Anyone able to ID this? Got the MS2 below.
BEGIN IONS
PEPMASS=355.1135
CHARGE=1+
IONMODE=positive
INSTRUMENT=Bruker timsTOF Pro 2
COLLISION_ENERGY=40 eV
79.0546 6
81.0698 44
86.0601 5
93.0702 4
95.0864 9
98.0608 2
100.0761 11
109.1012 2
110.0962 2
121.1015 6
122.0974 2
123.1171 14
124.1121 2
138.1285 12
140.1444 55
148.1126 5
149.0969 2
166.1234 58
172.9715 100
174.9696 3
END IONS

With [M+H]+ as the ion type, we get M = 355.1135 - 1.0073 = 354.1062.
Allowing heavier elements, C15H23BrN4O fits at +2.0 ppm (RDBE 6).
Reading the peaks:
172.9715 C5H6BrN2+, loss of C10H18N2O
166.1234 C10H16NO+, loss of C5H8BrN3
140.1444 C9H18N+, loss of C6H6BrN3O
138.1285 C9H16N+, loss of C6H8BrN3O
123.1171 C9H15+, loss of C6H9BrN4O
100.0761 C5H10NO+, loss of C10H14BrN3
95.0864 C7H11+, loss of C8H13BrN4O
81.0698 C6H9+, loss of C9H15BrN4O
79.0546 C6H7+, loss of C9H17BrN4O
Final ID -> Cn1cc(Br)c(CNC(=O)N2CCC(C3CCCC3)C2)n1 | C15H23BrN4O
